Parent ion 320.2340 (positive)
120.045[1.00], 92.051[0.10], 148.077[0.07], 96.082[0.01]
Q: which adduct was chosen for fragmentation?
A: [M+H]+
Q: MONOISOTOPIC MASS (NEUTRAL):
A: 319.2260
Q: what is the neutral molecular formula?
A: C18H29N3O2
Q: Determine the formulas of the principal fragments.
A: 148.077 C9H10NO+; 120.045 C7H6NO+; 92.051 C6H6N+
Q: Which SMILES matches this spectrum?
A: CC(C)N1CCC(O)(CNC(=O)c2cc[nH]c2C2CCC2)CC1
Q: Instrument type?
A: Bruker timsTOF Pro 2
Q: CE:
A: 60 eV
Q: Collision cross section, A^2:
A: 182.3
